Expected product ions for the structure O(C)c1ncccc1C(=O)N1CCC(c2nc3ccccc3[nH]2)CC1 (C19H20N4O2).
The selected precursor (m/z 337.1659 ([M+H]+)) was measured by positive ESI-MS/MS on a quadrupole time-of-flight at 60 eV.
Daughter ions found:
[
78.0339: 100 (C5H4N+)
80.0497: 29 (C5H6N+)
93.0211: 3
106.0292: 18 (C6H4NO+)
108.0447: 21 (C6H6NO+)
122.0238: 2 (C6H4NO2+)
133.0772: 3 (C8H9N2+)
136.0400: 89 (C7H6NO2+)
199.1234: 3
]
Ion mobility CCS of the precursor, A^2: 175.7
